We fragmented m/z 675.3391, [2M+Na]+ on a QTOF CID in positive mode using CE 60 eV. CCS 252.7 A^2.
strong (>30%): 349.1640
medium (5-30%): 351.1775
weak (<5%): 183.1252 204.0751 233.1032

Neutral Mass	326.1743
Formula	C18H22N4O2
Fragments	349.1640 C18H22N4NaO2+
Smiles	COC1CN(C(=O)C2Cc3ccccc3C2)CC1c1cn(C)nn1
